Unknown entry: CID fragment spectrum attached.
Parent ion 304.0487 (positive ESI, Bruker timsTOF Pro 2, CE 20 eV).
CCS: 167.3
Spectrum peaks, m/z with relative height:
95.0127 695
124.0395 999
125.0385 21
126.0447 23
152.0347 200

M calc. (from [M+H]+): 304.0487 - 1.0073 = 303.0414 Da
Taking C14H10ClN3O3 from the 59 candidates at 10 ppm (+1.2 ppm error, RDBE 11).
Fragment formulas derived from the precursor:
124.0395 C6H6NO2+, loss of C8H5ClN2O
95.0127 C5H3O2+, loss of C9H8ClN3O
Bond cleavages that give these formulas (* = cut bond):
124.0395 *CNC(=O)c1ccco1
95.0127 *C(=O)c1ccco1
These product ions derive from O=C(NCc1nc(-c2ccc(Cl)cc2)no1)c1ccco1, molecular formula C14H10ClN3O3.
